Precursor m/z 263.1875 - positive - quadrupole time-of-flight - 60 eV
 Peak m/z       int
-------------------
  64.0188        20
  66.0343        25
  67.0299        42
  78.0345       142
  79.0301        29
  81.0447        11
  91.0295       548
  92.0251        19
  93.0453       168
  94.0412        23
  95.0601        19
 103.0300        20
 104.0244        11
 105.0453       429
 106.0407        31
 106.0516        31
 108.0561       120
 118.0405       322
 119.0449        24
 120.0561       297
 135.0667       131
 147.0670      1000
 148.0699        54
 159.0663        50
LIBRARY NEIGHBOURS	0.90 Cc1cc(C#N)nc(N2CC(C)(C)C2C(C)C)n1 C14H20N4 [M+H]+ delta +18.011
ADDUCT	[M+H]+
NEUTRAL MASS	262.1794
FORMULA	C14H22N4O
FRAGMENTS	147.0670 C7H7N4+, 118.0405 C6H4N3+, 91.0295 C5H3N2+
GROUPS	alcohol, nitrile, pyrimidine
SMILES	Cc1cc(C#N)nc(N(CCCO)CC(C)(C)C)n1
